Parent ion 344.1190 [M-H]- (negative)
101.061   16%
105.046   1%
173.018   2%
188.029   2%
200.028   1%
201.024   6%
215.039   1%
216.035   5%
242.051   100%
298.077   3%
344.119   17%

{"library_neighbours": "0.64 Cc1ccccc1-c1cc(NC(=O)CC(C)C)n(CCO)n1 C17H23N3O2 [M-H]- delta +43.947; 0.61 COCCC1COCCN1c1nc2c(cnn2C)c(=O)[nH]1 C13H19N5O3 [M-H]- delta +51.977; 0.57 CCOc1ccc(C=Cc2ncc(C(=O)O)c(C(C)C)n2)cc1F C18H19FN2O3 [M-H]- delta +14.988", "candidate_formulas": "C16H19N5O2S (+1.0 ppm), C9H19F3N7O2P (-7.9 ppm), C13H21Cl2N7 (+7.9 ppm), C19H21FNO2P (-9.0 ppm); 65 CHNOPSFCl formulas within 10 ppm", "formula": "C16H19N5O2S", "fragments": "298.077 C14H12N5OS-; 242.051 C11H8N5S-; 216.035 C9H6N5S-; 201.024 C9H5N4S-; 101.061 C5H9O2-", "smiles": "C(C)(Nc1ccc2nnc(-c3ccsc3)n2n1)C(C)C(=O)OCC", "instrument": "Bruker timsTOF Pro 2", "collision_energy": "stepped 20/40/60 eV", "ccs": "180.2"}
